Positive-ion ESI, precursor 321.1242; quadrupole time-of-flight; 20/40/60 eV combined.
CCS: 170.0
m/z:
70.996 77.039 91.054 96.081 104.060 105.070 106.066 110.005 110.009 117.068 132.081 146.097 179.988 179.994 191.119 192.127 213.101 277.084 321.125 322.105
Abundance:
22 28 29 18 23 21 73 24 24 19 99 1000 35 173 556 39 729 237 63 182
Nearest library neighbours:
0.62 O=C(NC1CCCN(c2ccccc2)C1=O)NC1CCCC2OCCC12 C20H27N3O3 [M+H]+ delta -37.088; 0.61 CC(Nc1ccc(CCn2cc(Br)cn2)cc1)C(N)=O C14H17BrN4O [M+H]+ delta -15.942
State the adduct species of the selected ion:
[M+Na]+
Which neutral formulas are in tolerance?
C14H22N2O3S (-0.5 ppm), C16H23ClO3 (+4.7 ppm), C10H21F2N4O2P (-6.8 ppm), C14H19FN2O4 (+7.0 ppm); 33 CHNOPSFCl formulas within 10 ppm
Which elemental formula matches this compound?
C14H22N2O3S
For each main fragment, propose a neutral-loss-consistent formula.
213.101 C11H14N2NaO+; 191.119 C11H15N2O+; 146.097 C10H12N+
Number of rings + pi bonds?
5
Does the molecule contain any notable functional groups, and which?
amide; sulfone; aniline nitrogen; benzene ring
Output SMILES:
CCC(Nc1ccc(CS(=O)(=O)C(C)C)cc1)C(N)=O
